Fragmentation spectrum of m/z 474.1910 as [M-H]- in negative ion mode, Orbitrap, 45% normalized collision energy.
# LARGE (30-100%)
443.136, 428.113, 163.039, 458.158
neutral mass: 475.1995
candidate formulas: C15H31ClF5N5O4 (-0.4 ppm), C19H34ClF3N3O3P (+0.9 ppm), C16H29F4N7O3S (-1.3 ppm), C28H29NO6 (-2.5 ppm); 100 CHNOPSFCl formulas within 5 ppm
formula: C28H29NO6
groups: amide; methoxy; benzene ring
name: STAT3-IN-1
smiles: COc1cc(C=Cc2ccc(NC(=O)C=Cc3cc(OC)c(OC)c(OC)c3)cc2)cc(OC)c1
